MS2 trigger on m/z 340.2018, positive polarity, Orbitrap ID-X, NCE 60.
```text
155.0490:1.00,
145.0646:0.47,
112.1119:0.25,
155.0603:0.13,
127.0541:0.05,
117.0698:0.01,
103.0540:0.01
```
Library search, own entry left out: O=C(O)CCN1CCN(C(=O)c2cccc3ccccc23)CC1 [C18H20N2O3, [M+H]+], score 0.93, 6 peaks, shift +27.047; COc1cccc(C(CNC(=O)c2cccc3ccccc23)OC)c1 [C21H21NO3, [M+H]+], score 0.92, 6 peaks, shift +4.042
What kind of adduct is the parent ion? [M+H]+
Candidate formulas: C20H25N3O2 (-0.5 ppm), C10H23F2N9O2 (+0.7 ppm), C12H27ClFN7O (-1.3 ppm), C15H26ClN7 (+2.1 ppm), C17H26FN3O3 (-3.8 ppm); 13 CHNOPSFCl formulas within 5 ppm
Empirical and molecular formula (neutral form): C20H25N3O2
Which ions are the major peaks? 155.0490 C11H7O+; 127.0541 C10H7+; 112.1119 C7H14N+
Can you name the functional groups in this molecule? amide, tertiary amine, benzene ring, piperidine
Deduced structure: O=C(CNC(=O)c1ccc2ccccc2c1)NCC1CCN(C)CC1
